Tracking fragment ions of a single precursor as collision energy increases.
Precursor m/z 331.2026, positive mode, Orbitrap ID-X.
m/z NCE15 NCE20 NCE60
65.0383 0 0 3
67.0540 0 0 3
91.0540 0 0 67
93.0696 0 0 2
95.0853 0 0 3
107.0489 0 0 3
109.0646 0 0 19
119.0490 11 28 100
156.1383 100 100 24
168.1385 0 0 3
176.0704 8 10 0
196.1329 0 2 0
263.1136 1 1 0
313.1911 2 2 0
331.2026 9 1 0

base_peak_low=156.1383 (C9H18NO+); base_peak_high=119.0490 (C8H7O+)
Q: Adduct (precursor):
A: [M+H]+
Q: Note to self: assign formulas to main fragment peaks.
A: 156.1383 C9H18NO+, 119.0490 C8H7O+, 109.0646 C7H9O+, 91.0540 C7H7+
Q: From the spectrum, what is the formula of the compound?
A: C19H26N2O3
Q: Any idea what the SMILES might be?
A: c1cccc(C(=O)NCC(=O)N2CCC(C3CCOCC3)C2)c1C
Q: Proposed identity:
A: 2-methyl-N-{2-[3-(oxan-4-yl)pyrrolidin-1-yl]-2-oxoethyl}benzamide
